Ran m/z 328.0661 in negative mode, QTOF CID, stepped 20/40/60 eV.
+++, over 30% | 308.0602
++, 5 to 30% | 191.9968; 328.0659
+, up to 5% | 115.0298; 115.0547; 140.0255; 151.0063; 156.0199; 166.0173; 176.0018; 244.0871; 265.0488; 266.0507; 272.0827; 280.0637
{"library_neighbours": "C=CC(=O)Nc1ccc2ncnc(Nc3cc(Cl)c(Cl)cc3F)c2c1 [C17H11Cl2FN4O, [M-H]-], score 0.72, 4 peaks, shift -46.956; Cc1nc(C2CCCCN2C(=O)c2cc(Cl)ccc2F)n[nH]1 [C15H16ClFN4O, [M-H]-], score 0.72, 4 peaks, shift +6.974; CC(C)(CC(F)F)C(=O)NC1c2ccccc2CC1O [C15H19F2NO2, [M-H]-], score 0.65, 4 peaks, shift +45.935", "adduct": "[M-H]-", "formula": "C17H13ClFN3O", "name": "N-(4-chloro-1H-1,3-benzodiazol-2-yl)-1-(2-fluorophenyl)cyclopropane-1-carboxamide", "smiles": "O=C(Nc1nc2c(Cl)cccc2[nH]1)C1(c2ccccc2F)CC1"}
